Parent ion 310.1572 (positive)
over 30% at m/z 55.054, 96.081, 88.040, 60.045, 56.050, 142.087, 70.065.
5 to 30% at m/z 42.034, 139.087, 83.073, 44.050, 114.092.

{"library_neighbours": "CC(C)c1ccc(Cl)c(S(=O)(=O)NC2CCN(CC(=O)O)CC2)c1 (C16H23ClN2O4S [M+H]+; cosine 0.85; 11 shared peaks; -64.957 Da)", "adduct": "[M+H]+", "candidate_formulas": "C13H25FNO4P (-1.9 ppm), C15H20FN3O3 (+3.4 ppm), C15H23N3O2S (-3.8 ppm), C13H22F3N3S (+4.1 ppm); 13 CHNOPSFCl formulas within 5 ppm", "formula": "C15H20FN3O3", "smiles": "Cc1cc(F)cc(NC(=O)NC2CCN(CC(=O)O)CC2)c1", "instrument": "Orbitrap ID-X", "collision_energy": "NCE 60"}
